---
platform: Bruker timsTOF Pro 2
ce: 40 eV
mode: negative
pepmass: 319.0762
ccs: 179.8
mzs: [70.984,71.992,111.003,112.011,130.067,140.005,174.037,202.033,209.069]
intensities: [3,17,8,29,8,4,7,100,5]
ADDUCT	[M-H]-
NEUTRAL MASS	320.0831
PRECURSOR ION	C15H15N2O4S-
FORMULA	C15H16N2O4S
NAME	2-[(2-methoxy-2-phenylpropanamido)methyl]-1,3-thiazole-4-carboxylic acid
SMILES	COC(C)(C(=O)NCc1nc(C(=O)O)cs1)c1ccccc1
